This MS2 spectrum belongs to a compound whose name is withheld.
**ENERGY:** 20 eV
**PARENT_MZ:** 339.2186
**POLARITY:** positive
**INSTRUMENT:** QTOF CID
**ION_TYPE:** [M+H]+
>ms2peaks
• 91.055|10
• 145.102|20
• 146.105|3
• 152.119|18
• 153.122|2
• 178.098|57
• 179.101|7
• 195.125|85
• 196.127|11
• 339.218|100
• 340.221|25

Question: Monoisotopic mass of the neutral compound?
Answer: 338.2107
Question: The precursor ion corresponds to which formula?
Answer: C20H27N4O+
Question: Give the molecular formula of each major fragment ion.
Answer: 195.125 C9H15N4O+; 178.098 C9H12N3O+; 152.119 C8H14N3+; 145.102 C11H13+; 91.055 C7H7+
Question: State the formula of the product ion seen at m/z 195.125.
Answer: C9H15N4O+
Question: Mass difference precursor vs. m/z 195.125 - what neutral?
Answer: C11H12
Question: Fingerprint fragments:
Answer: 91.055 = benzyl/tropylium
Question: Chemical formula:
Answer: C20H26N4O
Question: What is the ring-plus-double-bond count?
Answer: 10
Question: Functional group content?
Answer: urea, benzene ring, piperidine, imidazole
Question: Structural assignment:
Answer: O=C(NC(c1ccccc1)C1CCC1)N1CCCC(c2ncc[nH]2)C1
